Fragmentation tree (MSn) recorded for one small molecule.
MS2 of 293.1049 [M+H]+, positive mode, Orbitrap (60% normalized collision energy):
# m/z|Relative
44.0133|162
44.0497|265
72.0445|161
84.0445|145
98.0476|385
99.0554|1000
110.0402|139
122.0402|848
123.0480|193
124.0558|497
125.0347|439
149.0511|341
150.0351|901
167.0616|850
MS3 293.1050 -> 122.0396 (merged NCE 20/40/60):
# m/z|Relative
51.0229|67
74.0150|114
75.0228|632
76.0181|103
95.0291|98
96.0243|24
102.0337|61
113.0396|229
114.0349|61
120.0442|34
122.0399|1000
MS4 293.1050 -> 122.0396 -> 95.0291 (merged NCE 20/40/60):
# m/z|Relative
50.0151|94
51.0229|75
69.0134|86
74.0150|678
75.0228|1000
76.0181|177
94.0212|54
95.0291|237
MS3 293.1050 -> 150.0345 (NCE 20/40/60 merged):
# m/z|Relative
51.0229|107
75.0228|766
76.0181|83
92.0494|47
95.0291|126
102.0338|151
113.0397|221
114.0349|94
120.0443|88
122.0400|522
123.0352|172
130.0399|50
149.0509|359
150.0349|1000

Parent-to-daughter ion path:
C13H14FN4O3+ -(C6H9N3O3)-> C7H5FN+ -(CHN)-> C6H4F+
C13H14FN4O3+ -(C5H9N3O2)-> C8H5FNO+
- Top-ranked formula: C13H13FN4O3
- SMILES: Cc1cc(NC(=O)CNc2ccc(F)c(C(N)=O)c2)no1
